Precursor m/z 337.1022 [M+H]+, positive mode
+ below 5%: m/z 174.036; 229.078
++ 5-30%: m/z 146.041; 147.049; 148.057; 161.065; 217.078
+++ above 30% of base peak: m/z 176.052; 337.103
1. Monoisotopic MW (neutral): 336.0944
2. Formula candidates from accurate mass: C16H17FN2O3S (+1.6 ppm), C13H18F2N2O4S (-1.8 ppm), C8H16ClF3N6O3 (+7.4 ppm); 93 CHNOPSFCl formulas within 10 ppm
3. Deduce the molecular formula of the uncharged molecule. C16H17FN2O3S
4. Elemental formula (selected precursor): C16H18FN2O3S+
5. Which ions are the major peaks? 217.078 C12H10FN2O+; 174.036 C10H5FNO+; 148.057 C9H7FN+; 147.049 C6H11O2S+; 146.041 C9H5FN+
6. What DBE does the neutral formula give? 9
7. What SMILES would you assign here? CC1(C)CN(C(=O)c2cnc3ccc(F)cc3c2)CCS1(=O)=O
8. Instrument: Bruker timsTOF Pro 2
9. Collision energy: stepped 20/40/60 eV
10. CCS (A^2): 179.1
